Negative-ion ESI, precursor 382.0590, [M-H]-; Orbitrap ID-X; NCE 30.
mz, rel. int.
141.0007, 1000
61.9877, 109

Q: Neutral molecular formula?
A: C17H18FNO4S2
Q: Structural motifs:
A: sulfone, sulfonamide, benzene ring, pyrrolidine, aryl fluoride
Q: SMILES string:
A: C1C(S(=O)(=O)c2ccccc2)CCN1S(=O)(=O)Cc1cccc(F)c1
